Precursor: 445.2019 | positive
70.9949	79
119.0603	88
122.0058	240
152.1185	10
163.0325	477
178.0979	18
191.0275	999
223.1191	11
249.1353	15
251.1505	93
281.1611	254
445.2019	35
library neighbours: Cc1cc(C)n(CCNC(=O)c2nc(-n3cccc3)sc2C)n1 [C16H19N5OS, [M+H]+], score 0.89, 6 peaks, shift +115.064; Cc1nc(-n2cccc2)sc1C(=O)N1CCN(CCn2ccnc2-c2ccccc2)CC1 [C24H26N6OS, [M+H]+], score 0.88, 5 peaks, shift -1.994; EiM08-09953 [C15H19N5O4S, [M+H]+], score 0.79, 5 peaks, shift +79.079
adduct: [M+H]+
neutral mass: 444.1944
candidate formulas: C21H28N6O3S (+0.6 ppm), C17H31ClF2N4O5 (-1.1 ppm), C18H35ClFN2O5P (-2.2 ppm), C19H34ClFO8 (+4.5 ppm), C18H34FO9P (+4.9 ppm); 87 CHNOPSFCl formulas within 5 ppm
formula: C21H28N6O3S
fragments: 281.1611 C13H21N4O3+; 251.1505 C12H19N4O2+; 191.0275 C9H7N2OS+; 163.0325 C8H7N2S+
smiles: CCn1c(C2CCN(C(=O)c3sc(-n4cccc4)nc3C)CC2)nn(CCOC)c1=O
instrument: Orbitrap ID-X
collision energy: NCE 20/30/60 merged
